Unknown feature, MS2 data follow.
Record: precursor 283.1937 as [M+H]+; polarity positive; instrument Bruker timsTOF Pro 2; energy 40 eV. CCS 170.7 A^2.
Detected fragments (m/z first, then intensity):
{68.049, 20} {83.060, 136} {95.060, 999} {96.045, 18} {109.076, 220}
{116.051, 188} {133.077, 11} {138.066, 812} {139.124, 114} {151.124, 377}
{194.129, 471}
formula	C14H23FN4O
smiles	CCCCn1cc(CNC(=O)N2CCC(F)C2)c(C)n1
